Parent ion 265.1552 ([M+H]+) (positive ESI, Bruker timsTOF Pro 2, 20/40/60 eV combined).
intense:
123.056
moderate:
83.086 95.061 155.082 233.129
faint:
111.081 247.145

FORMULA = C14H20N2O3
GROUPS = ester, amide, methoxy
SMILES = COC(=O)c1[nH]c(C)cc1NC(=O)CC1CCCC1
